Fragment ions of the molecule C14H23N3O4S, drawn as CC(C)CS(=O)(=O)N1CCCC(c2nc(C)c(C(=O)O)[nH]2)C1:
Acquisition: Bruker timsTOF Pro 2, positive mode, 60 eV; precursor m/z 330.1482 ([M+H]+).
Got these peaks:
[
[80.0500, 123] [C5H6N+]
[93.0454, 209] [C5H5N2+]
[94.0527, 106] [C5H6N2+]
[108.0687, 204] [C6H8N2+]
[109.0402, 204] [C5H5N2O+]
[109.0763, 179] [C6H9N2+]
[121.0404, 220] [C6H5N2O+]
[121.0764, 116] [C7H9N2+]
[132.0687, 127] [C8H8N2+]
[133.0765, 293] [C8H9N2+]
[134.0842, 214] [C8H10N2+]
[135.0557, 778] [C7H7N2O+]
[135.0920, 405] [C8H11N2+]
[163.0870, 999] [C9H11N2O+]
[165.1020, 113] [C9H13N2O+]
[190.0979, 127] [C10H12N3O+]
]
CCS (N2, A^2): 176.7
